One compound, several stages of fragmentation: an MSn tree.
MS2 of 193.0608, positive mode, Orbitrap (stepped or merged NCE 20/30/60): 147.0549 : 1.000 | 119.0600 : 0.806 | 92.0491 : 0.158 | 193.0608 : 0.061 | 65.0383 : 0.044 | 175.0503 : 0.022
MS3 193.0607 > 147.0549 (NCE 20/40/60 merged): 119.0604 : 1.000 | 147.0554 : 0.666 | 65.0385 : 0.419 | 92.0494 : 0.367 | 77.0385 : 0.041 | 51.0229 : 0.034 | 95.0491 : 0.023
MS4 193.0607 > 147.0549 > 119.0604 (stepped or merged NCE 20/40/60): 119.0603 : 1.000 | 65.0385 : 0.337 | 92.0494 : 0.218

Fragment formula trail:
C9H9N2O3+ -(CH2O2)-> C8H7N2O+ -(CO)-> C7H7N2+
adduct: [M+H]+
formula: C9H8N2O3
smiles: O=C(O)Cn1c(=O)[nH]c2ccccc21
